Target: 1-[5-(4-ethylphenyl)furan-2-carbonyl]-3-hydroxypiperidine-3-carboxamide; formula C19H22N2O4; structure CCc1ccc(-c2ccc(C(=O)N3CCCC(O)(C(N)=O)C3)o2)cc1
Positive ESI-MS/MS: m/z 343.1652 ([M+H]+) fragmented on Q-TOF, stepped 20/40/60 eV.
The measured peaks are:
+++ over 30% | 143.085 [C11H11+], 199.076 [C13H11O2+]
++ 5 to 30% | 126.055 [C6H8NO2+], 128.062 [C10H8+], 298.144 [C18H20NO3+], 343.166 [C19H23N2O4+]
CCS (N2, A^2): 186.1
